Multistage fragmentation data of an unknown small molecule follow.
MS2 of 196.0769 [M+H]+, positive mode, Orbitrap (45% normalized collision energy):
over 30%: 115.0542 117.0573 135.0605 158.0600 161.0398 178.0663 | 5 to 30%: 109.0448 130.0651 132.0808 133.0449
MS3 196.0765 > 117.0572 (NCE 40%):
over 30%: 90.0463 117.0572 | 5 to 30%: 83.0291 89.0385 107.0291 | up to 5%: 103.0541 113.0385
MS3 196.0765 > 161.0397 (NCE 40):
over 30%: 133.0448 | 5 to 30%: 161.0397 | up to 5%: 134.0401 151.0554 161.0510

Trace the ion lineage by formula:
C10H11FNO2+ -(C2H4FO2)-> C8H7N+
C10H11FNO2+ -(H5NO)-> C10H6FO+
{"formula": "C10H10FNO2", "smiles": "O=C(O)c1ccc(F)c2c1CNCC2"}
